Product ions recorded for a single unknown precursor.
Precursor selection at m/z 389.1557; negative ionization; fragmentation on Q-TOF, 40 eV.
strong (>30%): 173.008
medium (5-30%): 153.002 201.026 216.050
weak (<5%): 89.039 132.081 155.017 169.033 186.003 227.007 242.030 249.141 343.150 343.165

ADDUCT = [M+HCOO]-
FRAGMENTS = 242.030 C10H9FNO3S-; 216.050 C9H11FNO2S-; 173.008 C7H6FO2S-; 155.017 C7H7O2S-; 153.002 C7H5O2S-
FORMULA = C16H25FN2O3S
RDBE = 5
GROUPS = urea, benzene ring, aryl fluoride
SMILES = CCC(C)(CC)NC(=O)NC(C)c1ccc(S(C)(=O)=O)c(F)c1
NAME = 1-[1-(3-fluoro-4-methanesulfonylphenyl)ethyl]-3-(3-methylpentan-3-yl)urea
